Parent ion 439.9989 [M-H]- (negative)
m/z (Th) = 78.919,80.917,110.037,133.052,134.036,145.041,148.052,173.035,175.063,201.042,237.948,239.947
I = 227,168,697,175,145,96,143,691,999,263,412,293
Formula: C16H11BrF3N5O2
Diagnostic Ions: 78.919 = bromide
Rdbe: 12
Smiles: c1(C(F)(F)F)cc(NC(=O)c2cnn(-c3ccc(=O)[nH]n3)c2C)ccc1Br
Instrument: Bruker timsTOF Pro 2
Collision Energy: 40 eV
Ccs: 191.9
